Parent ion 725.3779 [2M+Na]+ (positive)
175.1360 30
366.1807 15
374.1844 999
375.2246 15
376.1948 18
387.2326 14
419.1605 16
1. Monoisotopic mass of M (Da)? 351.1947
2. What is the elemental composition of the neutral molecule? C21H25N3O2
3. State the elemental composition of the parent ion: C42H50N6NaO4+
4. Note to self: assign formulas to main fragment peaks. 374.1844 C21H25N3NaO2+
5. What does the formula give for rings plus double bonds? 11
6. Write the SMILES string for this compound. Cc1cccc(C(C)C)c1NC(=O)C1CC(=O)N(Cc2ccccn2)C1
7. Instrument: Bruker timsTOF Pro 2
8. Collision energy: 20 eV
9. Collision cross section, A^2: 253.7
